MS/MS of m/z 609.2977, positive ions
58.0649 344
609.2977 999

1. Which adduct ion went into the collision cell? [M]+
2. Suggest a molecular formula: C37H41N2O6+
3. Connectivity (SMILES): COc1cc2c3cc1Oc1cc(ccc1O)CC1c4c(cc(OC)c(O)c4Oc4ccc(cc4)CC3N(C)CC2)CC[N+]1(C)C
4. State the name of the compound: tubocurarine chloride
5. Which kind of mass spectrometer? Orbitrap ID-X
6. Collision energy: NCE 20%
